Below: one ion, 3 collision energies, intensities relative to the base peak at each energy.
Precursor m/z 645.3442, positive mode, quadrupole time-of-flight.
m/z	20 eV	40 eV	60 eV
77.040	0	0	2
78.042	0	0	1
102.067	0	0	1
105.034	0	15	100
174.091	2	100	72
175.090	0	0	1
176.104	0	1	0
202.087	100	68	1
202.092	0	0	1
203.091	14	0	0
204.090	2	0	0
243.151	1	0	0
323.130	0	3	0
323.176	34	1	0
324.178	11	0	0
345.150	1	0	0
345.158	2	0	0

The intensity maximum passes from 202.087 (C12H12NO2+) at low energy to 105.034 (C7H5O+) at high energy.
ADDUCT	[2M+H]+
FRAGMENTS	323.176 C20H23N2O2+; 202.087 C12H12NO2+; 174.091 C11H12NO+; 105.034 C7H5O+
FORMULA	C20H22N2O2
SMILES	CCc1ccccc1NC(=O)C1CCCN1C(=O)c1ccccc1
